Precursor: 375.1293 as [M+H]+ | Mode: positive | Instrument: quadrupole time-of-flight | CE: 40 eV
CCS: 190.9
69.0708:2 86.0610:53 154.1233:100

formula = C17H21ClF2N2O3
fragments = 154.1233 C9H16NO+; 86.0610 C4H8NO+
smiles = O=C(Nc1ccc(OC(F)F)c(Cl)c1)C1COCCN1CC1CCC1
name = N-[3-chloro-4-(difluoromethoxy)phenyl]-4-(cyclobutylmethyl)morpholine-3-carboxamide
